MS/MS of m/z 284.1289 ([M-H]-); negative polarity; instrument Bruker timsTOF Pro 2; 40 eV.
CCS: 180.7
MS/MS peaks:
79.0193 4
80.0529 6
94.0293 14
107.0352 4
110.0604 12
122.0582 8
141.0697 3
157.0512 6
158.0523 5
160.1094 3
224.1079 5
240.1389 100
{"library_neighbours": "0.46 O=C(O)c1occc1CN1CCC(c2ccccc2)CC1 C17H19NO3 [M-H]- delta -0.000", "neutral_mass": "285.1365", "formula": "C17H19NO3", "precursor_ion": "C17H18NO3-", "groups": "carboxylic acid; tertiary amine; benzene ring; furan", "smiles": "c1ccc(C2(CN(C)Cc3cc(C(=O)O)co3)CC2)cc1", "name": "5-({methyl[(1-phenylcyclopropyl)methyl]amino}methyl)furan-3-carboxylic acid"}
